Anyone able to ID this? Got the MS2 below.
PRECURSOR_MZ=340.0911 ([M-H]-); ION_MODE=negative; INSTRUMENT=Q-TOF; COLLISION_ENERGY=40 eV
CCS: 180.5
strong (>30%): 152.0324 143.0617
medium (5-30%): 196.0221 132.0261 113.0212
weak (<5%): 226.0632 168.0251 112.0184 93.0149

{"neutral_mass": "341.0976", "precursor_ion": "C18H12F2N3O2-", "formula": "C18H13F2N3O2", "groups": "amide, benzene ring, pyridine, aryl fluoride", "smiles": "O=C(CNC(=O)c1cc(F)cc(F)c1)Nc1ccc2ncccc2c1"}
